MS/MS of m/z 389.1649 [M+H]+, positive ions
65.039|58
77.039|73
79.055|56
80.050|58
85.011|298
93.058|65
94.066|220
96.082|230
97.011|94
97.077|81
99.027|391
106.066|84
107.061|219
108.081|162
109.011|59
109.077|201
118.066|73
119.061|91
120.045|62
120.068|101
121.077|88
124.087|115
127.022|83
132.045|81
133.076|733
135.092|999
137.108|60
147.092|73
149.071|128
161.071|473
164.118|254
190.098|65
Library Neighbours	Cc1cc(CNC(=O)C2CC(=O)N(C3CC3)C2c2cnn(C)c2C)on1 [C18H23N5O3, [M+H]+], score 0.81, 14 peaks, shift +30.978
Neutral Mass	388.1569
Formula	C19H24N4O3S
Rdbe	10
Smiles	c1sccc1C(CO)NC(=O)C1CC(=O)N(C2CC2)C1c1cnn(C)c1C
Instrument	Bruker timsTOF Pro 2
Collision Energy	60 eV
Ccs	192.1
